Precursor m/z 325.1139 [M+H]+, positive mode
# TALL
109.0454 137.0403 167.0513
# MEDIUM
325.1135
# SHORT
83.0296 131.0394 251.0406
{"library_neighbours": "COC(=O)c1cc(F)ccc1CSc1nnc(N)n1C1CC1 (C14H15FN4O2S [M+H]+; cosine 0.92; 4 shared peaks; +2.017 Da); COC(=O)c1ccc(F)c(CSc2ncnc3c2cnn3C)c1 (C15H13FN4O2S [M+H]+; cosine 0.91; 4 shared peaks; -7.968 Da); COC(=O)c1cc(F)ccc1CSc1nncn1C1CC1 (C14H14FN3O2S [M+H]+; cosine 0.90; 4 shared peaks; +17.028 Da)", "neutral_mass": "324.1056", "formula": "C14H17FN4O2S", "precursor_ion": "C14H18FN4O2S+", "fragments": "251.0406 C10H8FN4OS+; 167.0513 C9H8FO2+; 137.0403 C8H6FO+; 109.0454 C7H6F+", "diagnostic_ions": "109.0454 = fluorobenzyl", "smiles": "n1nc(N)n(C(C)C)c1SCc1ccc(F)cc1C(=O)OC", "instrument": "Bruker timsTOF Pro 2", "collision_energy": "stepped 20/40/60 eV", "ccs": "171.7"}
